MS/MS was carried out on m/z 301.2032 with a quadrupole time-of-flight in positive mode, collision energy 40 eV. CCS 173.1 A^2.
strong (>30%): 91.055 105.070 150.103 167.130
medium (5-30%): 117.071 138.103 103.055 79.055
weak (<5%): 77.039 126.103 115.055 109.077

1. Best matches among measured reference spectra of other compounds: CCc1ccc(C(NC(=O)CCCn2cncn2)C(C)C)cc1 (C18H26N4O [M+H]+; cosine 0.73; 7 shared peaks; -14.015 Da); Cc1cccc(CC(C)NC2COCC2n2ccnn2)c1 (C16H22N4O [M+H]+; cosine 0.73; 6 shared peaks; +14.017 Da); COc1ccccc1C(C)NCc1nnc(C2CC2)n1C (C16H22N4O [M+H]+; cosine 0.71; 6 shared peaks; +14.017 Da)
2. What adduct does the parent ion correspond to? [M+H]+
3. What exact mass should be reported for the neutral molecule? 300.1950
4. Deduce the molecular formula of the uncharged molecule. C17H24N4O
5. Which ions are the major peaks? 150.103 C8H12N3+; 105.070 C8H9+; 91.055 C7H7+
6. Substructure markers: 91.055 = benzyl/tropylium, 77.039 = phenyl
7. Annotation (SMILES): Cc1cc(CNC(CCO)c2ccccc2)nc(N(C)C)n1
8. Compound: (3R)-3-({[2-(dimethylamino)-6-methylpyrimidin-4-yl]methyl}amino)-3-phenylpropan-1-ol
